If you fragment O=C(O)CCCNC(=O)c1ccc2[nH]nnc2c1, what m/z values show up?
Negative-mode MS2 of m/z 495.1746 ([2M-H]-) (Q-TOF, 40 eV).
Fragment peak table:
161.0464 3 C7H5N4O-
203.0962 2
229.0745 9 C11H9N4O2-
247.0832 100 C11H11N4O3-
